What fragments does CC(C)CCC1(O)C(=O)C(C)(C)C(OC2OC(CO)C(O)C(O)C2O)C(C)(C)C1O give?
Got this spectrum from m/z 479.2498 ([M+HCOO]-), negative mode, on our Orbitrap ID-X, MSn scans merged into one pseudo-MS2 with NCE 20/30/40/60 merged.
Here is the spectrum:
44.9979 (int. 100) 433.2429 (int. 92) 59.0136 (int. 88) 89.0242 (int. 76) 55.0188 (int. 54) 101.0242 (int. 48) 71.0136 (int. 44) 479.2482 (int. 42) 85.0294 (int. 41) 119.0348 (int. 38) 161.0455 (int. 37) 179.0559 (int. 32) 113.0243 (int. 32) 271.1904 (int. 22) 171.1389 (int. 17) 143.0350 (int. 12) 57.0344 (int. 10) 199.1336 (int. 10) 83.0137 (int. 7) 73.0293 (int. 7)
